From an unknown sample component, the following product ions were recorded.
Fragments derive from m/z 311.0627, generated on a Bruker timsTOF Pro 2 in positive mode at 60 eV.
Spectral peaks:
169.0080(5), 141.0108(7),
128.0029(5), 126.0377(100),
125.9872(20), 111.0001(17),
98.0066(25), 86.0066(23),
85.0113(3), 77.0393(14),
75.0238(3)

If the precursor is [M+H]+, then M = 311.0627 - 1.0073 = 310.0554 Da.
formula_candidates=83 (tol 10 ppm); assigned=C14H15ClN2O2S; error=+3.7 ppm; rdbe=8
Top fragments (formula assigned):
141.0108 C7H6ClO+, loss of C7H10N2OS
128.0029 C6H5ClO+, loss of C8H11N2OS
126.0377 C6H8NS+, loss of C8H8ClNO2
125.9872 C6H3ClO+, loss of C8H13N2OS
111.0001 C6H4Cl+, loss of C8H12N2O2S
86.0066 C3H4NS+, loss of C11H12ClNO2
77.0393 C6H5+, loss of C8H11ClN2O2S; phenyl
Structural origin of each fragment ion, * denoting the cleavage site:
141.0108 *c1ccc(Cl)c(OC)c1
128.0029 *Oc1cc(*)ccc1Cl
126.0377 *C(C)(C)c1nccs1
125.9872 *Oc1cc(*)ccc1Cl
Identity: 4-chloro-3-methoxy-N-[2-(1,3-thiazol-2-yl)propan-2-yl]benzamide, C14H15ClN2O2S, structure COc1cc(C(=O)NC(C)(C)c2nccs2)ccc1Cl.
